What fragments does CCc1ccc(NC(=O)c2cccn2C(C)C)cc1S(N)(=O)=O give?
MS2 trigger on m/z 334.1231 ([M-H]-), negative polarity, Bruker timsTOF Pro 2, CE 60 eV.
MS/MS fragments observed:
225.034 (72, C9H9N2O3S-), 211.087 (59, C13H11N2O-), 199.055 (743, C8H11N2O2S-), 182.028 (73, C8H8NO2S-), 162.059 (37), 162.056 (31), 161.071 (202), 136.076 (44, C8H10NO-), 135.093 (35, C8H11N2-), 118.067 (132, C8H8N-), 79.982 (999, H2NO2S-), 78.974 (141, HNO2S-), 77.967 (258, NO2S-), 66.035 (239, C4H4N-), 63.963 (153, O2S-), 61.971 (105, NOS-)
